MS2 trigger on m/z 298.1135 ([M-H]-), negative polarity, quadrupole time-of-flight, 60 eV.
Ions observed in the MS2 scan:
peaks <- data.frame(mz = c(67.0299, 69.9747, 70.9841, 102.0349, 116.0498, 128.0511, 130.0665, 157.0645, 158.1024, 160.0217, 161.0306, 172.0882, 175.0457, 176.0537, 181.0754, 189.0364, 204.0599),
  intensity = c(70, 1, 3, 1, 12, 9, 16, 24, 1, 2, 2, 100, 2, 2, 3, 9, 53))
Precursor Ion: C15H16N5S-
Fragments: 204.0599 C10H10N3S-, 189.0364 C9H7N3S-, 172.0882 C10H10N3-, 157.0645 C9H7N3-, 67.0299 C3H3N2-
Formula: C15H17N5S
Smiles: n1nc(-c2ccc(CC)cc2)[nH]c1SCCn1cccn1
